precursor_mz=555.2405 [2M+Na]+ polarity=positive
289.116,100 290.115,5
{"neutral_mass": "266.1267", "formula": "C13H18N2O4", "precursor_ion": "C26H36N4NaO8+", "fragments": "289.116 C13H18N2NaO4+", "instrument": "Bruker timsTOF Pro 2", "collision_energy": "stepped 20/40 eV", "ccs": "227.5"}
